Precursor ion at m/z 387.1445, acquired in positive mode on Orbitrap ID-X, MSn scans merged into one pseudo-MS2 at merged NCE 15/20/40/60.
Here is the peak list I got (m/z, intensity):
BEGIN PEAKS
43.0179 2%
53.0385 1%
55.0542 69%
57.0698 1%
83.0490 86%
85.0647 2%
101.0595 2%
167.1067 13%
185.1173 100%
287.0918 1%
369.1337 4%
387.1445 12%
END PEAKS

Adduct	[M+H]+
Formula	C21H22O7
Smiles	CC=C(C)C(=O)OC(COc1c2ccoc2cc2oc(=O)ccc12)C(C)(C)O
Name	Ostruthol
Reported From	Angelica archangelica, Peucedanum palustre and others
